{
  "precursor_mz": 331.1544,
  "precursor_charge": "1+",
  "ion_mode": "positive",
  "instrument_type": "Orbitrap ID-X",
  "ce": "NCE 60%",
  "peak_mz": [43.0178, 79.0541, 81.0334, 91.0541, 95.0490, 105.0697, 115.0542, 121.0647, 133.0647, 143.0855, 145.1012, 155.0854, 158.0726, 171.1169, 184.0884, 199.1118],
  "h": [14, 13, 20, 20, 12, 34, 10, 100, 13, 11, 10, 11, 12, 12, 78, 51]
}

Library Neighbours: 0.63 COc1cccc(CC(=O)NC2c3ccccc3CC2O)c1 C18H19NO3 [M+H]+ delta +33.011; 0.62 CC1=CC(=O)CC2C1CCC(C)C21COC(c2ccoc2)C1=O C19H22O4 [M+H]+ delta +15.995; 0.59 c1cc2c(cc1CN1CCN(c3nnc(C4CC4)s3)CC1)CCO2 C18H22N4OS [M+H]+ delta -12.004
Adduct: [M+H]+
Formula: C19H22O5
Class: Lipids and lipid-like molecules > Prenol lipids > Terpene lactones
Np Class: Terpenoids > Diterpenoids
Smiles: CC1=CC(=O)CC2C1(O)CCC(C)C21CC(c2ccoc2)OC1=O
Name: 5'-(furan-3-yl)-4a-hydroxy-4,7-dimethylspiro[5,6,7,8a-tetrahydro-1H-naphthalene-8,3'-oxolane]-2,2'-dione
Reported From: Croton schiedeanus
